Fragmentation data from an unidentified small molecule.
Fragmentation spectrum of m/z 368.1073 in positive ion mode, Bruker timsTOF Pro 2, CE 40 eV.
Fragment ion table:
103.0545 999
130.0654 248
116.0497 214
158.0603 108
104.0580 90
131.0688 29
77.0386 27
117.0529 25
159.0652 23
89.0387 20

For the [M+H]+ case the neutral comes to 368.1073 - 1.0073 = 367.1000 Da.
Mass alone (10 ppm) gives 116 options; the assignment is C19H17N3O3S, error +2.6 ppm, RDBE 13.
Peak-by-peak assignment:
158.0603 C10H8NO+, loss of C9H10N2O2S
130.0654 C9H8N+, loss of C10H10N2O3S
116.0497 C8H6N+, loss of C11H12N2O3S
Fragment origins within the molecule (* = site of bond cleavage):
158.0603 *Cc1coc(-c2ccccc2)n1
116.0497 *Cc1ccccc1C#N
Output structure CN(Cc1coc(-c2ccccc2)n1)S(=O)(=O)Cc1ccccc1C#N, formula C19H17N3O3S.
